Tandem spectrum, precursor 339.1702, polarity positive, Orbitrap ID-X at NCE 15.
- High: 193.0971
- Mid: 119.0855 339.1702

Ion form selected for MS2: [M+H]+. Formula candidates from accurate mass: C18H24F2N2S (+0.3 ppm), C20H22N2O3 (-0.4 ppm), C12H24ClFN6O2 (-1.2 ppm); 21 CHNOPSFCl formulas within 5 ppm. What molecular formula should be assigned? C20H22N2O3. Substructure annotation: amide, benzene ring. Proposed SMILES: CNC(=O)C1CN(C(=O)Cc2cc(C)ccc2C)c2ccccc2O1.
